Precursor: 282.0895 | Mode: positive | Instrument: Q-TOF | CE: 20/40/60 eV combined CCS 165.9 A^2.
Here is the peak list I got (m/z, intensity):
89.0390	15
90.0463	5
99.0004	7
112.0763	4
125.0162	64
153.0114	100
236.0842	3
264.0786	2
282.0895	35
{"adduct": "[M+H]+", "neutral_mass": "281.0819", "precursor_ion": "C14H17ClNO3+", "fragments": "153.0114 C8H6ClO+, 125.0162 C7H6Cl+, 112.0763 C6H10NO+, 90.0463 C7H6+, 89.0390 C7H5+", "diagnostic_ions": "125.0162 = chlorobenzyl", "formula": "C14H16ClNO3", "rdbe": "7", "groups": "carboxylic acid; amide; benzene ring; piperidine; aryl chloride", "smiles": "Cc1cc(Cl)cc(C(=O)N2CCC(C(=O)O)CC2)c1"}
